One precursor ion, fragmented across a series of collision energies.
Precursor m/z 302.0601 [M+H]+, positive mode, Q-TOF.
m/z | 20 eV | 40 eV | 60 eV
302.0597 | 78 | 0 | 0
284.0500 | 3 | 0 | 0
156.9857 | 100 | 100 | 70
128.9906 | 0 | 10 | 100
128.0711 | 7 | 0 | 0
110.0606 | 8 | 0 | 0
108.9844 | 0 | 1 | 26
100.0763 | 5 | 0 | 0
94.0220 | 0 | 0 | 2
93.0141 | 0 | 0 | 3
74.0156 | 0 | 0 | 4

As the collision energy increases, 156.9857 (C7H3ClFO+) gives way to 128.9906 (C6H3ClF+) as the dominant ion.
- Which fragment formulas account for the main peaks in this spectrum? 156.9857 C7H3ClFO+; 128.9906 C6H3ClF+; 108.9844 C6H2Cl+
- Formula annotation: C13H13ClFNO4
- Structure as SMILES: O=C(c1ccc(Cl)cc1F)N1CCC(O)(C(=O)O)CC1
